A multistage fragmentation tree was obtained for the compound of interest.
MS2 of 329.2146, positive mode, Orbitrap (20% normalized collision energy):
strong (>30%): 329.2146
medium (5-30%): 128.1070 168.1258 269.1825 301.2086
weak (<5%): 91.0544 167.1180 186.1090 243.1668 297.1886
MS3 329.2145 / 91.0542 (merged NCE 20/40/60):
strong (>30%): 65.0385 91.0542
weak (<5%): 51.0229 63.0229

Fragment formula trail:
C16H27F2N4O+, minus C9H20F2N4O gives C7H7+
So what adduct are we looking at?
[M+H]+
Q: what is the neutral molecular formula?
C16H26F2N4O
Resolved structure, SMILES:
COC1CCN(Cc2cn(CCC3CCCC3(F)F)nn2)CC1
